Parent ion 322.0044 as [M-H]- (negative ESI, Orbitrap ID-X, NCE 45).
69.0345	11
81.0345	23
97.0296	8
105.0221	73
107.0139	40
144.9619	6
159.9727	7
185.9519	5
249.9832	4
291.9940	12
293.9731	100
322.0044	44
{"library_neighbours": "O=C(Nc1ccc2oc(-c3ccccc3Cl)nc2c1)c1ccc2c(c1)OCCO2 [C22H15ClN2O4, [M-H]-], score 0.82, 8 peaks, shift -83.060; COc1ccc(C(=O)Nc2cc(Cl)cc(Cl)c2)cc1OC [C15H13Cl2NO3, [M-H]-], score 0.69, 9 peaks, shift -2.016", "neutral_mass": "323.0116", "candidate_formulas": "C7H10F4N3O3PS (0.0 ppm), C15H11Cl2NO3 (+0.2 ppm), C8H10ClF4N3O2S (-0.5 ppm), C10H10FNO8S (+1.7 ppm); 39 CHNOPSFCl formulas within 5 ppm", "formula": "C15H11Cl2NO3", "precursor_ion": "C15H10Cl2NO3-", "fragments": "293.9731 C13H6Cl2NO3-; 291.9940 C14H8Cl2NO2-; 185.9519 C7H2Cl2NO-; 159.9727 C6H4Cl2N-; 144.9619 C6H3Cl2-; 107.0139 C6H3O2-; 105.0221 C6H3NO-; 81.0345 C5H5O-", "neutral_losses": "C2H4 (ethylene) to 293.9731, CH2O (formaldehyde) to 291.9940", "name": "N-(3,5-dichlorophenyl)-2,3-dihydro-1,4-benzodioxine-6-carboxamide", "smiles": "O=C(Nc1cc(Cl)cc(Cl)c1)c1ccc2c(c1)OCCO2"}
